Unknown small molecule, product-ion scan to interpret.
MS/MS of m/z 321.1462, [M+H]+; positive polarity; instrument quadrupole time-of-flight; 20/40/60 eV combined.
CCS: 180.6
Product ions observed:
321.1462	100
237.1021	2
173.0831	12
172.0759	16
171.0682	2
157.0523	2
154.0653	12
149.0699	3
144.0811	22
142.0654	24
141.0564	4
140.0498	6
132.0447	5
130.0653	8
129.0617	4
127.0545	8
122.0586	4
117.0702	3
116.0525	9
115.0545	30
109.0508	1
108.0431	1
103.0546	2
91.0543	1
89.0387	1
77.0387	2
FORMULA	C17H16N6O
RDBE	13
SMILES	COc1cc(CNc2cc(C)nc3ncnn23)c2ccccc2n1
